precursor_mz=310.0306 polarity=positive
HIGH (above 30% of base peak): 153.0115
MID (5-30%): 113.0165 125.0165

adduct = [M+H]+
candidate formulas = C6H14Cl2FN5O2S (+1.3 ppm), C7H11F4N3O2S2 (+1.4 ppm), C12H11N3O3S2 (-2.8 ppm); 35 CHNOPSFCl formulas within 5 ppm
formula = C12H11N3O3S2
fragments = 153.0115 C6H5N2OS+, 125.0165 C5H5N2S+, 113.0165 C4H5N2S+
smiles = COC(=O)c1sccc1NC(=O)CSc1ncccn1
instrument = Orbitrap ID-X
collision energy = NCE 20
